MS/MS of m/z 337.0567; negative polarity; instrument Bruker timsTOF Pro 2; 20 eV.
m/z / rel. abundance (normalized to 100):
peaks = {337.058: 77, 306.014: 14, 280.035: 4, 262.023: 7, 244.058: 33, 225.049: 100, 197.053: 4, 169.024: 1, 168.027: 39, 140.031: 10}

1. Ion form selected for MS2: [M-H]-
2. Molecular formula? C16H13ClF2N2O2
3. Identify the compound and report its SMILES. CNC(=O)C(NC(=O)c1ccccc1Cl)c1ccc(F)c(F)c1
